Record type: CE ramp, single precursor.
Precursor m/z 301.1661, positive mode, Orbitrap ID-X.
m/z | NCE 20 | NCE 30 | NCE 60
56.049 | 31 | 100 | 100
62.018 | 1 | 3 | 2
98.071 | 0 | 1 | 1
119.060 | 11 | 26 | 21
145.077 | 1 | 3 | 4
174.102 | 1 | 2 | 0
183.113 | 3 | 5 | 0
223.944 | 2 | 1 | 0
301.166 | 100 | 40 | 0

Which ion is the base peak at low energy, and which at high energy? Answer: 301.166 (C16H21N4O2+) and 56.049 (C3H6N+), respectively.
What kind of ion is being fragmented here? [M+H]+
Fragment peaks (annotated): 119.060 C7H7N2+; 56.049 C3H6N+
Composition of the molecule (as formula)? C16H20N4O2
Assigned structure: O=C(NC1CCOCC1)N1CC(n2cnc3ccccc32)C1
